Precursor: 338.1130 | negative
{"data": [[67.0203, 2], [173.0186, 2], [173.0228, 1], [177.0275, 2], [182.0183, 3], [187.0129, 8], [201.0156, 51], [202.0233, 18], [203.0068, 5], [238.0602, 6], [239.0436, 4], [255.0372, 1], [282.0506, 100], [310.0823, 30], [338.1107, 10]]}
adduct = [M-H]-
neutral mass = 339.1195
formula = C16H16F3N3O2
fragments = 310.0823 C14H11F3N3O2-; 282.0506 C12H7F3N3O2-; 238.0602 C11H7F3N3-; 202.0233 C7H3F3N3O-
neutral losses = C2H4 (ethylene) to 310.0823
smiles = O=c1[nH]c(C(F)(F)F)ccc1-c1noc(C2(C3CCC3)CCC2)n1
instrument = Bruker timsTOF Pro 2
collision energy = 40 eV
ccs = 180.6
